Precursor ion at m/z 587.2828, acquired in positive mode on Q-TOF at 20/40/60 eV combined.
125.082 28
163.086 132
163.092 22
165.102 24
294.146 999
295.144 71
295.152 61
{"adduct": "[2M+H]+", "formula": "C14H19N3O4", "fragments": "294.146 C14H20N3O4+, 163.086 C9H11N2O+", "smiles": "Cc1ncc(C(=O)N2CCOC(C(=O)O)C2)c(C(C)C)n1"}
